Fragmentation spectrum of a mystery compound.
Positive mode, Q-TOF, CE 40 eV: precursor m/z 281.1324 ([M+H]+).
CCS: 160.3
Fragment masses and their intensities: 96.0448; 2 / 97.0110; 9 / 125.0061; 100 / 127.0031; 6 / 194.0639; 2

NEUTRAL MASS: 280.1245
PRECURSOR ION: C14H21N2O2S+
FRAGMENTS: 125.0061 C6H5OS+, 97.0110 C5H5S+
FORMULA: C14H20N2O2S
GROUPS: amide, tertiary amine, morpholine, pyrrolidine, thiophene
SMILES: Cc1cscc1C(=O)N1CCC(N2CCOCC2)C1
